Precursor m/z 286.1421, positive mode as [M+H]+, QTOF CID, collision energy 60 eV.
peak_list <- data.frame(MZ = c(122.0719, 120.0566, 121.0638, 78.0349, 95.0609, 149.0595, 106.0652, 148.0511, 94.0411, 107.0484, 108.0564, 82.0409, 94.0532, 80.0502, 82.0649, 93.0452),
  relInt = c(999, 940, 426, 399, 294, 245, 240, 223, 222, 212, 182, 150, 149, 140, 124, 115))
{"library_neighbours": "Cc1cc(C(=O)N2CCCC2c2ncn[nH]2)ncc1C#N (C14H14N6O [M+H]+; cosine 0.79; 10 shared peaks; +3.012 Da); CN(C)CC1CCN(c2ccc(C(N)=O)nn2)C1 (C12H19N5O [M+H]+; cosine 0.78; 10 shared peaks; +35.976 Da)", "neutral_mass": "285.1338", "formula": "C13H15N7O", "smiles": "O=c1cc(CN2CCCC2c2ncn[nH]2)[nH]c2ccnn12"}
